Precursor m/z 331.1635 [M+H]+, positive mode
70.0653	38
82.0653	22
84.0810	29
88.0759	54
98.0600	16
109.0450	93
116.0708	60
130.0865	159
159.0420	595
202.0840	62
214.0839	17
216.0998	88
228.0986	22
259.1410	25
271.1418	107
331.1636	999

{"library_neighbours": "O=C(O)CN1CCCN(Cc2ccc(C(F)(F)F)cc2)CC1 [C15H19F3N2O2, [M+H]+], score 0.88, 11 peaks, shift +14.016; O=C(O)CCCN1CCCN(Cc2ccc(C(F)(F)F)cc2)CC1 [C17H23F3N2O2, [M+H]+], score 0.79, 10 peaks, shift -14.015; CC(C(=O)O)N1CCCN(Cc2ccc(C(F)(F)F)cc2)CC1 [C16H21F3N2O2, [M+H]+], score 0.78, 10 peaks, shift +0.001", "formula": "C16H21F3N2O2", "fragments": "271.1418 C14H18F3N2+; 216.0998 C11H13F3N+; 202.0840 C10H11F3N+; 159.0420 C8H6F3+; 130.0865 C6H12NO2+; 116.0708 C5H10NO2+; 109.0450 C7H6F+; 88.0759 C4H10NO+", "neutral_losses": "C2H4O2 (acetic acid) to 271.1418", "rdbe": "6", "smiles": "O=C(O)CCN1CCCN(Cc2ccc(C(F)(F)F)cc2)CC1", "instrument": "Bruker timsTOF Pro 2", "collision_energy": "20/40/60 eV combined", "ccs": "172.6"}
